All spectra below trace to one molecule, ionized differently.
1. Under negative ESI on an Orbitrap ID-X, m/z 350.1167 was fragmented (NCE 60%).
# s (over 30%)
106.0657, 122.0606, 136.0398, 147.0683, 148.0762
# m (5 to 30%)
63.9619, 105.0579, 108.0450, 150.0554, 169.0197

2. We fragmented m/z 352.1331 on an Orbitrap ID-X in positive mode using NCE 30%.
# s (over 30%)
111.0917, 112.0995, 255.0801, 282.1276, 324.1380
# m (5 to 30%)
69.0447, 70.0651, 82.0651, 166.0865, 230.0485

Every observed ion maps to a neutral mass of 351.1240 from 350.1167 as [M-H]-, 351.1258 from 352.1331 as [M+H]+.
FORMULA	C16H21N3O4S
FRAGMENTS	from the [M+H]+ precursor, 324.1380 C15H22N3O3S+, 282.1276 C13H20N3O2S+, 255.0801 C11H15N2O3S+, 112.0995 C6H12N2+, 111.0917 C6H11N2+
SMILES	CC(=O)Nc1cc(S(=O)(=O)N2CCN(C3CC3)C(=O)C2)ccc1C
